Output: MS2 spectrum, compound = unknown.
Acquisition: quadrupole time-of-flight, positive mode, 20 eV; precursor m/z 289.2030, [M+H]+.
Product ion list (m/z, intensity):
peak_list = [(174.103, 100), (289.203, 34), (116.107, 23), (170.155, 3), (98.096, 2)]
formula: C16H24N4O
smiles: CC1CN(C(C)(C)CNc2ccc(C#N)cn2)CC(C)O1
